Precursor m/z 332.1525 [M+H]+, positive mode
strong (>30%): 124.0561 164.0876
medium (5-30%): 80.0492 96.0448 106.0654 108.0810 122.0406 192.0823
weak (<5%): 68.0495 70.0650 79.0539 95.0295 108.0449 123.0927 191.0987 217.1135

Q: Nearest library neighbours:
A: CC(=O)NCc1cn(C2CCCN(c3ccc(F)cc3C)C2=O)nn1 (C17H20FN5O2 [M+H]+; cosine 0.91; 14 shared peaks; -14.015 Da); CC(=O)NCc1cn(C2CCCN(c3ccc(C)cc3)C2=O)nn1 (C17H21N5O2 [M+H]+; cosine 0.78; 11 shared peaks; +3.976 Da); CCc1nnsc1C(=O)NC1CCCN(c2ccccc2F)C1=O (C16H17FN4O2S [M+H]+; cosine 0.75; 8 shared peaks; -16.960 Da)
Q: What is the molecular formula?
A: C16H18FN5O2
Q: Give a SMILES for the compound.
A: CC(=O)NCc1cn(C2CCCN(c3cccc(F)c3)C2=O)nn1
Q: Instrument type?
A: Bruker timsTOF Pro 2
Q: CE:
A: 40 eV
Q: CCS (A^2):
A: 181.1
